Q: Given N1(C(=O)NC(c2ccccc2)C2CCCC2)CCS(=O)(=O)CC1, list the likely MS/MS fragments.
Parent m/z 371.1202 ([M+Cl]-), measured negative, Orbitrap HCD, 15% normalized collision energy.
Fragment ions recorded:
#mz,norm. int.,label
44.9977,1000,
82.0293,76,C4H4NO-
170.0045,41,
335.1444,51,C17H23N2O3S-
371.1201,798,
